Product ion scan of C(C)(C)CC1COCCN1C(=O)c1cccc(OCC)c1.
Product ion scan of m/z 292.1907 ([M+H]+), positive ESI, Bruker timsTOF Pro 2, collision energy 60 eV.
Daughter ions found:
Ion m/z: 65.040 77.039 91.055 92.026 93.034 121.029 121.065 149.060
int: 186 1000 689 219 664 311 483 162
